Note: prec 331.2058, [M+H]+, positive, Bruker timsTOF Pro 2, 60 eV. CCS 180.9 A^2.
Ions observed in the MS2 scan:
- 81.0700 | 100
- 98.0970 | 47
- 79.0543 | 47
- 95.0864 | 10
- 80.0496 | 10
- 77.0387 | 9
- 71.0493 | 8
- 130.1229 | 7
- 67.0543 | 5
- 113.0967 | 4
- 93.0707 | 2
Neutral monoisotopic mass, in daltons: 330.1977
Formula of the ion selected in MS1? C16H31N2O3S+
Key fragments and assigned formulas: 98.0970 C6H12N+, 81.0700 C6H9+, 79.0543 C6H7+
Precursor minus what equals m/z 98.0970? C10H19NO3S
Elemental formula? C16H30N2O3S
DBE: 3
Elucidated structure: C(CNC(=O)NC1CCCCC1S(=O)CC)C1CCCCO1
